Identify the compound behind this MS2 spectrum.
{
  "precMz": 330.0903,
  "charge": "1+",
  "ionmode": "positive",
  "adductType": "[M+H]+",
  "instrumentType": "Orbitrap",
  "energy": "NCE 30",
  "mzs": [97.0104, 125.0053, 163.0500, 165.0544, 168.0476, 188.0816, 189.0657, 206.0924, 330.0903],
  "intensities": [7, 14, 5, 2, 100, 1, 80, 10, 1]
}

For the [M+H]+ case the neutral comes to 330.0903 - 1.0073 = 329.0830 Da.
How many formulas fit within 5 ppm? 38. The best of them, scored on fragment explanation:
C16H15N3O3S -1.2 ppm, 100%
C11H16ClN7OS +1.4 ppm, 100%
C10H16N7O2PS +2.0 ppm, 100%
C9H12FN9O2S +3.5 ppm, 100%
The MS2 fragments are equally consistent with C16H15N3O3S and with C11H16ClN7OS; C16H15N3O3S is the formula (-1.2 ppm, RDBE 11).
Main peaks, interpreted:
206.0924 C10H12N3O2+, loss of C6H4OS
189.0657 C10H9N2O2+, loss of C6H7NOS
168.0476 C8H10NOS+, loss of C8H6N2O2
125.0053 C6H5OS+, loss of C10H11N3O2
97.0104 C5H5S+, loss of C11H11N3O3
Fragments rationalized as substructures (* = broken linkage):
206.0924 *NCCn1nc(-c2ccco2)ccc1=O
189.0657 *CCn1nc(-c2ccco2)ccc1=O
168.0476 *CCNC(=O)Cc1cccs1
125.0053 *C(=O)Cc1cccs1
In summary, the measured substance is O=C(Cc1cccs1)NCCn1nc(-c2ccco2)ccc1=O, of composition C16H15N3O3S.
